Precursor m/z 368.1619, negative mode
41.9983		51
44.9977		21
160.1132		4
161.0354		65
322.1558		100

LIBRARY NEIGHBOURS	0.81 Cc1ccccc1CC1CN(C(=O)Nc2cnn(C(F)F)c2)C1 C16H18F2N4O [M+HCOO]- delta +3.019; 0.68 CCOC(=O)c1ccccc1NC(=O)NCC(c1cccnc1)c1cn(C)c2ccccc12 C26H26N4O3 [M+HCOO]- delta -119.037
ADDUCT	[M+HCOO]-
CANDIDATE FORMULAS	C19H21N3O2 (+1.0 ppm), C9H19F2N9O2 (+2.2 ppm), C11H25N5O4S (+3.0 ppm); 15 CHNOPSFCl formulas within 5 ppm
FORMULA	C19H21N3O2
PRECURSOR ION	C20H22N3O4-
FRAGMENTS	322.1558 C19H20N3O2-; 161.0354 C8H5N2O2-; 41.9983 CNO-
SMILES	c1cc(NC(=O)N2CC(C)(C)C2c2ccccc2)cc(C(N)=O)c1
INSTRUMENT	Orbitrap ID-X, MSn scans merged into one pseudo-MS2
COLLISION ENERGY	stepped or merged NCE 15/20/40/60
